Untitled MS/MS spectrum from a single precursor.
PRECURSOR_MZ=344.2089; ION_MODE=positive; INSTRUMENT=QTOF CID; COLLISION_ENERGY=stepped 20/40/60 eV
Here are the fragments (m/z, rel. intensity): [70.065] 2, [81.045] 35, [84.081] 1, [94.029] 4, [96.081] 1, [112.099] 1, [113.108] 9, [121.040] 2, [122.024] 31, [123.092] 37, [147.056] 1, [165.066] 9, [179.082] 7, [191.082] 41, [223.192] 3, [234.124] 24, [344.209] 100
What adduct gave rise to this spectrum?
[M+H]+
Molecular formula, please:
C18H25N5O2
Suggested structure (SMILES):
CC(C)n1ccnc1CN1CCCN(C(=O)c2cccnc2O)CC1
